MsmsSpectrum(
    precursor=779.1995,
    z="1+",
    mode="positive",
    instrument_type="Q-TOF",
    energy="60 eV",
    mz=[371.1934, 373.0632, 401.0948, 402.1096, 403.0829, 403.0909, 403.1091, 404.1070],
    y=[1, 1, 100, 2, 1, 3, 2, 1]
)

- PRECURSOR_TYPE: [2M+Na]+
- what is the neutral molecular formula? C18H19FN2O4S
